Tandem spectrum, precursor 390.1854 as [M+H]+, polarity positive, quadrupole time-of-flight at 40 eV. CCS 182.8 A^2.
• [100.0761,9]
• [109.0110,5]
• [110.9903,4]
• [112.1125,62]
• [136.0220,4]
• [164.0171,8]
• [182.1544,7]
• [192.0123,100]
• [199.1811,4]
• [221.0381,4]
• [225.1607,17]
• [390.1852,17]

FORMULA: C20H27N3O3S
FRAGMENTS: 225.1607 C12H21N2O2+, 221.0381 C10H9N2O2S+, 199.1811 C11H23N2O+, 192.0123 C9H6NO2S+, 182.1544 C11H20NO+, 164.0171 C8H6NOS+, 112.1125 C7H14N+, 100.0761 C5H10NO+
DIAGNOSTIC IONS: 100.0761 = methylene-morpholinium
RDBE: 9
GROUPS: amide, tertiary amine, piperidine, morpholine, thiophene
SMILES: O=C(Cc1coc(-c2cccs2)n1)N1CCC(CCN2CCOCC2)CC1
